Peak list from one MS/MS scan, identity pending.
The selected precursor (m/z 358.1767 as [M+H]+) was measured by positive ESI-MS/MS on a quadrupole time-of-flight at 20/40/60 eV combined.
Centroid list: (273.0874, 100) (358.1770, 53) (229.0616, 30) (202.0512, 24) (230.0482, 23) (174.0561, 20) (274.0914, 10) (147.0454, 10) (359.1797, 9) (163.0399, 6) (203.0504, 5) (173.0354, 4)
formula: C19H23N3O4
groups: amide; tertiary amine; benzene ring
smiles: CCN(CCNC(=O)c1ncoc1-c1ccc2c(c1)OCCO2)C1CC1
